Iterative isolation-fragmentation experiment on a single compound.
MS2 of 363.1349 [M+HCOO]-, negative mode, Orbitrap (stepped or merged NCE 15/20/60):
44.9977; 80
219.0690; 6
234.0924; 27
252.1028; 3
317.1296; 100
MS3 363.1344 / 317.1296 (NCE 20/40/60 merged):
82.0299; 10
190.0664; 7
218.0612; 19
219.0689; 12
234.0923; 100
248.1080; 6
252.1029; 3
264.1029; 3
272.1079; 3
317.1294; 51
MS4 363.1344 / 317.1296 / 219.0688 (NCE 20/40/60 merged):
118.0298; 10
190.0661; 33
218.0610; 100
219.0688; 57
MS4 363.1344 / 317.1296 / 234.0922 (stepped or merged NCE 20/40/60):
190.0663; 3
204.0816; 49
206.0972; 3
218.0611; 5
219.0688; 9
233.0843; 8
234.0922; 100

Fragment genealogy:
C21H19N2O4-, minus CH2O2 gives C20H17N2O2-, minus C5H8NO gives C15H9NO-
C21H19N2O4-, minus CH2O2 gives C20H17N2O2-, minus C4H5NO gives C16H12NO-
{"formula": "C20H18N2O2", "smiles": "COc1cccc(-c2cc(C(=O)NC3CC3)c3ccccc3n2)c1"}
